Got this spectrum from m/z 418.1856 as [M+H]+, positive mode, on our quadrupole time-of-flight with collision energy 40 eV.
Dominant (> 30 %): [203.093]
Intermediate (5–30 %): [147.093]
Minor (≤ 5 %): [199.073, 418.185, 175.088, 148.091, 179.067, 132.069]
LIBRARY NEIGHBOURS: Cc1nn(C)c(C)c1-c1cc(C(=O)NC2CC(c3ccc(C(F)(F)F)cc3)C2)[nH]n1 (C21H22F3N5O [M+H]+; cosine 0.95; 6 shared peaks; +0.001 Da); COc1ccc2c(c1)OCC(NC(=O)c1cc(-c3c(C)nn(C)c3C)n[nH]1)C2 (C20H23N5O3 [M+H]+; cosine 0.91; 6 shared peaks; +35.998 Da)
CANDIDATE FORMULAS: C17H28ClN5O5 (+1.0 ppm), C21H22F3N5O (+1.6 ppm), C17H24N9O2P (-1.8 ppm), C16H28F4N3O3P (-5.1 ppm), C23H25F2NO4 (+7.6 ppm); 113 CHNOPSFCl formulas within 10 ppm
FORMULA: C21H22F3N5O
SMILES: Cc1nn(C)c(C)c1-c1cc(C(=O)NC2CC(c3cccc(C(F)(F)F)c3)C2)[nH]n1
